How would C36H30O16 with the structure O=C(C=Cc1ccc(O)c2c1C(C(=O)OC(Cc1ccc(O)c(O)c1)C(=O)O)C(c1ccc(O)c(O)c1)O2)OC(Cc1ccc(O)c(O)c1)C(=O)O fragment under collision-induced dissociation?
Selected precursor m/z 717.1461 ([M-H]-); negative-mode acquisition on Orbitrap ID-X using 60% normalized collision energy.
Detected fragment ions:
72.9930 [10.0] C2HO3-
109.0294 [100.0] C6H5O2-
135.0451 [24.6] C8H7O2-
159.0451 [9.6] C10H7O2-
185.0240 [75.8] C11H5O3-
186.0318 [25.8] C11H6O3-
221.0601 [17.6] C15H9O2-
225.0550 [9.4] C14H9O3-
248.0468 [11.3] C16H8O3-
249.0545 [42.4] C16H9O3-
251.0338 [21.7] C15H7O4-
265.0492 [33.7] C16H9O4-
267.0649 [20.5] C16H11O4-
277.0489 [41.0] C17H9O4-
279.0284 [47.9] C16H7O5-
280.0362 [20.4] C16H8O5-
293.0440 [44.8] C17H9O5-
295.0593 [27.7] C17H11O5-
303.0280 [8.8] C18H7O5-
321.0382 [36.9] C18H9O6-
